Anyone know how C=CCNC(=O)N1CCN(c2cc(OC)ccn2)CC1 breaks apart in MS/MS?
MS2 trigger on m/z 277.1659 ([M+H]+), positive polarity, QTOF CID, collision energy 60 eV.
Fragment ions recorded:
s, >30%: 108.0452,108.0690,151.0876
m, 5-30%: 78.0346,80.0503,93.0217,106.0532,107.0611,110.0608,119.0611,125.0718,133.0767,134.0503,135.0561,136.0658,137.0716,147.0563,149.0715,163.0872
w, <5%: 124.0766
Ion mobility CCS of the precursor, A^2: 160.2
